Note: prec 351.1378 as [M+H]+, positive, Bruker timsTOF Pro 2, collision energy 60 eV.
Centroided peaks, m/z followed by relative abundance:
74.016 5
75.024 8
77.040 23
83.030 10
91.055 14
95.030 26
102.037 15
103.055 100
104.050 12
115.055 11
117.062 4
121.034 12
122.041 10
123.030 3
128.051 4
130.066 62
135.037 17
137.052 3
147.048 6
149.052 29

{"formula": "C18H15FN6O", "smiles": "Fc1ccccc1-c1noc(Cn2nnnc2CCc2ccccc2)n1"}
